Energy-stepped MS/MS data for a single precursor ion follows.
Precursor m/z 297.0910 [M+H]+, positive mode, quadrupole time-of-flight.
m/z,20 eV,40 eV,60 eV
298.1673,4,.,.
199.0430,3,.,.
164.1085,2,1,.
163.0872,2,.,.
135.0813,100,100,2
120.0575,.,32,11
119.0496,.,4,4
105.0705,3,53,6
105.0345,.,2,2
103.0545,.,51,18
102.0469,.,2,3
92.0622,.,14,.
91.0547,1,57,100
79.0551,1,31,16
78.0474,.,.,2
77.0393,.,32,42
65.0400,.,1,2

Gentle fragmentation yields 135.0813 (C9H11O+) as the main ion, while stronger fragmentation makes 91.0547 (C7H7+) the main ion.
FRAGMENTS: 135.0813 C9H11O+; 120.0575 C8H8O+; 105.0705 C8H9+; 103.0545 C8H7+; 92.0622 C7H8+; 91.0547 C7H7+; 77.0393 C6H5+
FORMULA: C13H16N2O4S
SMILES: COc1c(C)cc(C)cc1S(=O)(=O)Nc1cnoc1C
